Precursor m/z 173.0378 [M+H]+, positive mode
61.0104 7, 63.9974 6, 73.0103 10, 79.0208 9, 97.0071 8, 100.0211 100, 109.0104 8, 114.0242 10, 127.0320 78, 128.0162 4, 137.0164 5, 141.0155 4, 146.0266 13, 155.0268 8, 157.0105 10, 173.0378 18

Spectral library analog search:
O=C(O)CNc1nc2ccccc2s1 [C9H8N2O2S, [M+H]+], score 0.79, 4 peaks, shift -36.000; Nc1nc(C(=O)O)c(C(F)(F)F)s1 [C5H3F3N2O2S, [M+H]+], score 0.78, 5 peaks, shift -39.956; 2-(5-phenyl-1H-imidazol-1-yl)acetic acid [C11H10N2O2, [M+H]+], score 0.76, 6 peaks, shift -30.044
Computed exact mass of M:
172.0306
Molecular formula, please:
C6H8N2O2S
For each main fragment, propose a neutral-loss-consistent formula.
155.0268 C6H7N2OS+, 137.0164 C6H5N2S+, 127.0320 C5H7N2S+, 114.0242 C4H6N2S+, 100.0211 C4H6NS+
Which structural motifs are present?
carboxylic acid; thiazole
Structure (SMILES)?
O=C(O)CNc1nc(C)cs1
Assigned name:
2-[(4-methyl-1,3-thiazol-2-yl)amino]acetic acid
Instrument:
Orbitrap ID-X
Energy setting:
45% (normalized)
